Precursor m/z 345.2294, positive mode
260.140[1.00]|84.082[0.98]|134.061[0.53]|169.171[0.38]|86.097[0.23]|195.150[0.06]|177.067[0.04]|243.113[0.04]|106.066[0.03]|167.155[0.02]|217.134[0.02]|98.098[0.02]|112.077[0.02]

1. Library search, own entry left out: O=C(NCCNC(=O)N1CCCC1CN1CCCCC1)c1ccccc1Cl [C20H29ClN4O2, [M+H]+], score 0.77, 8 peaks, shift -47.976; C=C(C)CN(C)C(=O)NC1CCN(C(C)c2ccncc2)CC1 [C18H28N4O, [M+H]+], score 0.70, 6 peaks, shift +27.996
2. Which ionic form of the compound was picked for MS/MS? [M+H]+
3. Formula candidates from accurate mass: C16H29FN4O3 (-0.7 ppm), C19H28N4O2 (+2.6 ppm), C18H33ClN2O2 (-2.7 ppm), C19H36OS2 (+4.0 ppm); 22 CHNOPSFCl formulas within 10 ppm
4. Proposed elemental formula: C19H28N4O2
5. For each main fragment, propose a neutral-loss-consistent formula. 260.140 C14H18N3O2+; 243.113 C14H15N2O2+; 195.150 C11H19N2O+; 177.067 C9H9N2O2+; 169.171 C10H21N2+; 134.061 C8H8NO+; 86.097 C5H12N+; 84.082 C5H10N+
6. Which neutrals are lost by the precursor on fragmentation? C5H11N (piperidine) to 260.140
7. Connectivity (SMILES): NC(=O)c1cccc(CNC(=O)N2CCCC2CN2CCCCC2)c1
8. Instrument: Bruker timsTOF Pro 2
9. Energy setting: 40 eV
10. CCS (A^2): 178.4
